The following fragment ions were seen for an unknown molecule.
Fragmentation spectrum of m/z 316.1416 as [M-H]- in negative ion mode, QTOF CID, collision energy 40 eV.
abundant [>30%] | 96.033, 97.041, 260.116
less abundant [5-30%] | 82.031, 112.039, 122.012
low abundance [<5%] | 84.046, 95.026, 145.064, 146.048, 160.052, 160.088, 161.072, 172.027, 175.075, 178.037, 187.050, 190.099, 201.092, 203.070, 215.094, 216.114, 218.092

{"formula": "C15H19N5O3", "groups": "amide, lactam, pyrazole", "smiles": "C1(C(=O)Nc2nocc2C)CC(=O)N(C)C1c1cnn(C)c1C"}
